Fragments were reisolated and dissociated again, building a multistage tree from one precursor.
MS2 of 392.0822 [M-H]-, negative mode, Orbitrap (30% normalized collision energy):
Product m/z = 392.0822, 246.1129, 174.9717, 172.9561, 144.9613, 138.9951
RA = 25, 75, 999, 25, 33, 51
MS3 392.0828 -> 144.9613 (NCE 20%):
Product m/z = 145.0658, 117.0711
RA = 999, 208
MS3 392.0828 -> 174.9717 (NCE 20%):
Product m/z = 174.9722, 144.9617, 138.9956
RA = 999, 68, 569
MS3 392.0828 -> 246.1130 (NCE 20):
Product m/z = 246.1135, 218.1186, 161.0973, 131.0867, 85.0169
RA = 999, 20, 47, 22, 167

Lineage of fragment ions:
C20H20Cl2NO3- -(C14H17NO3)-> C6H3Cl2-
C20H20Cl2NO3- -(C13H15NO2)-> C7H5Cl2O-
C20H20Cl2NO3- -(C6H4Cl2)-> C14H16NO3-
Q: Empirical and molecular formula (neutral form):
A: C20H21Cl2NO3
Q: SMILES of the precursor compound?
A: O=C(NCC1(c2ccccc2)CCOCC1)C(O)c1cc(Cl)cc(Cl)c1
